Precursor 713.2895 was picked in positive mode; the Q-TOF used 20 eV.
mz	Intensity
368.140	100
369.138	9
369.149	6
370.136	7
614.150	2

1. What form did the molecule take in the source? [2M+Na]+
2. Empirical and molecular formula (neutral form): C18H23N3O2S
3. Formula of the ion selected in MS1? C36H46N6NaO4S2+
4. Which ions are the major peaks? 368.140 C18H23N3NaO2S+
